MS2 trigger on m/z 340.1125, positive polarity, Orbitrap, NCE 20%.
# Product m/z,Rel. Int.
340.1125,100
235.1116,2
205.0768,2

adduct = [M+H]+
formula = C15H18FN3O3S
smiles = CN(C1CCN(c2nc3ccc(F)cc3o2)C1)S(=O)(=O)C1CC1
name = N-[1-(6-fluoro-1,3-benzoxazol-2-yl)pyrrolidin-3-yl]-N-methylcyclopropanesulfonamide
